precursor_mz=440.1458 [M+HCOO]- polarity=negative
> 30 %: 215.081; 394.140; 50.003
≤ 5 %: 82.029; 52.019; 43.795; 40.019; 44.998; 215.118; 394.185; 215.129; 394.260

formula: C21H21N3O5
smiles: COc1cc(NC(=O)c2nn(-c3ccc(C)cc3)c(=O)cc2OC)cc(OC)c1
instrument: Orbitrap ID-X
collision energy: merged NCE 15/20/60
